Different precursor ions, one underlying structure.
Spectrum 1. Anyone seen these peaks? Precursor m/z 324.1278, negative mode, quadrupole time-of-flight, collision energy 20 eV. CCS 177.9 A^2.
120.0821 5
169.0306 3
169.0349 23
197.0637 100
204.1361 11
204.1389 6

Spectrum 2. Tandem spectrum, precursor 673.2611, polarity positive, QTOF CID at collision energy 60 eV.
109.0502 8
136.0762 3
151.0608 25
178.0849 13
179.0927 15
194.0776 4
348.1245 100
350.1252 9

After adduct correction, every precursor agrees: 325.1351 from 324.1278 as [M-H]-; 325.1359 from 673.2611 as [2M+Na]+.
FORMULA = C16H23NO4S
FRAGMENTS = from the [2M+Na]+ precursor, 348.1245 C16H23NNaO4S+, 178.0849 C8H13NNaO2+
SMILES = Cc1ccc(S(=O)(=O)C(C)C(=O)NCC2CCCO2)c(C)c1
